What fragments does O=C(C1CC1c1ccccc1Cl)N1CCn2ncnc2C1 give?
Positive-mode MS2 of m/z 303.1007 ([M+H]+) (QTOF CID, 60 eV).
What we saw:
70.0407 28 C2H4N3+
89.0392 38 C7H5+
115.0547 810 C9H7+
116.0622 673 C9H8+
123.0669 29 C5H7N4+
125.0156 158 C7H6Cl+
126.0469 78 C10H6+
128.0630 37 C10H8+
143.0500 40 C10H7O+
144.0573 999
149.0157 31 C9H6Cl+
161.0159 78 C10H6Cl+
